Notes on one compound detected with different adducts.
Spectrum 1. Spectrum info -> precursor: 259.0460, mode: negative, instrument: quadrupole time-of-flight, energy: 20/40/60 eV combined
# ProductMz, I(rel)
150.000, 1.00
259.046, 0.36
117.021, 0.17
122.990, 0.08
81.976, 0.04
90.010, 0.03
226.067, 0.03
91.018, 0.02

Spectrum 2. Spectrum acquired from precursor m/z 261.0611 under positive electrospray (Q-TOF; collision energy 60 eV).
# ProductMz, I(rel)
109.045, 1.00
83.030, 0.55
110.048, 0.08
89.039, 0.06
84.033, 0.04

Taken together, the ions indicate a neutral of 260.0533 from 259.0460 as [M-H]-, 260.0538 from 261.0611 as [M+H]+.
FORMULA	C12H9FN4S
FRAGMENTS	from the [M-H]- precursor, 150.000 C5H2N4S-, 117.021 C5HN4-
SMILES	Fc1cccc(CSc2ncnc3[nH]cnc23)c1
